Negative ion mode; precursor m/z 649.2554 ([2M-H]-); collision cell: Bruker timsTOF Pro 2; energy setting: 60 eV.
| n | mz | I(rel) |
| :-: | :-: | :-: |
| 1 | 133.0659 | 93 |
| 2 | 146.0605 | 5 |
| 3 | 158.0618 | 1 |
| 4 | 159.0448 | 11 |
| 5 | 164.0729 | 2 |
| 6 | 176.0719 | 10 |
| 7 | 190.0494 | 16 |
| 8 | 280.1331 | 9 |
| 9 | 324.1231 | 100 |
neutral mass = 325.1314
formula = C19H19NO4
fragments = 324.1231 C19H18NO4-, 190.0494 C10H8NO3-, 176.0719 C10H10NO2-, 159.0448 C10H7O2-, 133.0659 C9H9O-
smiles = O=C(O)c1cccc(CCNC(=O)C2CCOc3ccccc32)c1
name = 3-{2-[(3,4-dihydro-2H-1-benzopyran-4-yl)formamido]ethyl}benzoic acid
